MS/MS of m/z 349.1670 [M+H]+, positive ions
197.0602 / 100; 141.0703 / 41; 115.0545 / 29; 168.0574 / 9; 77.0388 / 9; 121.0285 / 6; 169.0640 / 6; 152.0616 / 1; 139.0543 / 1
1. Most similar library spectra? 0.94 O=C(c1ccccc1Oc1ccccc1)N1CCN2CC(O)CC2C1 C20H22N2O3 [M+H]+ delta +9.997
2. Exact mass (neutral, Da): 348.1586
3. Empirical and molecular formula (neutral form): C20H20N4O2
4. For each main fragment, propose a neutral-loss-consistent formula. 197.0602 C13H9O2+, 169.0640 C12H9O+, 141.0703 C11H9+, 121.0285 C7H5O2+, 77.0388 C6H5+
5. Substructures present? amide, benzene ring
6. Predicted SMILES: CCc1nnc2n1CCN(C(=O)c1ccccc1Oc1ccccc1)C2
7. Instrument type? Bruker timsTOF Pro 2
8. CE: 60 eV
9. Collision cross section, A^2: 177.6
